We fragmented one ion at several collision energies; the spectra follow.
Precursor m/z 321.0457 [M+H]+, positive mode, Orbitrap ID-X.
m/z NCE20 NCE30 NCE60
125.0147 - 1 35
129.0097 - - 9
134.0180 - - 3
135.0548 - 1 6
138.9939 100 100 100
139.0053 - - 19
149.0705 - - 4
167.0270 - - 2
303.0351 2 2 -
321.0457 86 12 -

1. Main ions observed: 138.9939 C7H4ClO+, 125.0147 C7H6Cl+
2. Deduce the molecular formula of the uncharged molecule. C15H13ClN2O2S
3. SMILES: O=C(CSc1nc(=O)[nH]c2c1CCC2)c1ccc(Cl)cc1
